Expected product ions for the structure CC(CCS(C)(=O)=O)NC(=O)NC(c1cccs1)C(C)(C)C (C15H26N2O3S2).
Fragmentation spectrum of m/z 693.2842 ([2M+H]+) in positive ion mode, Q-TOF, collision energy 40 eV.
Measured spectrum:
<mz>86.0966 135.0482 152.0748 153.0741 154.0686 155.0698 304.1399</mz>
<i>166 64 578 1000 22 64 43</i>
CCS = 255.3
